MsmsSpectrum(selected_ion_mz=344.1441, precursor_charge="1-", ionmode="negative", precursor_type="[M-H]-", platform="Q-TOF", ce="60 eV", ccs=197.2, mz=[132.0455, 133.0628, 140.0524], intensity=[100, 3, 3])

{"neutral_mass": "345.1511", "formula": "C18H23N3O2S", "fragments": "132.0455 C8H6NO-", "groups": "amide; benzene ring; thiazole", "smiles": "CCNC(=O)c1ccc(NC(=O)c2cnc(C(C)(C)C)s2)c(C)c1", "name": "2-tert-butyl-N-[4-(ethylcarbamoyl)-2-methylphenyl]-1,3-thiazole-5-carboxamide"}
